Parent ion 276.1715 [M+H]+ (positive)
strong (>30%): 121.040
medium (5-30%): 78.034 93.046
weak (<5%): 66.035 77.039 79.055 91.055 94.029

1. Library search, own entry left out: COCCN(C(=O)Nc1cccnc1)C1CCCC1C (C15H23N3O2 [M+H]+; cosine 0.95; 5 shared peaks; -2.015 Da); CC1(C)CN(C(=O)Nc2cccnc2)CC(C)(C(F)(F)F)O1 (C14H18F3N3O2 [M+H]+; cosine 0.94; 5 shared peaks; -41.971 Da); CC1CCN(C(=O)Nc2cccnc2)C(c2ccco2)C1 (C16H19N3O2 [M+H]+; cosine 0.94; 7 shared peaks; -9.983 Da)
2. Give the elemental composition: C15H21N3O2
3. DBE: 7
4. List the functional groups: urea, pyridine, pyrrolidine
5. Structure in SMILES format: C1CCN(C(=O)Nc2cccnc2)C1C1CCOCC1
6. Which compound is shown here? 2-(oxan-4-yl)-N-(pyridin-3-yl)pyrrolidine-1-carboxamide
7. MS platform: Bruker timsTOF Pro 2
8. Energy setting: 60 eV
9. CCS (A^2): 167.1
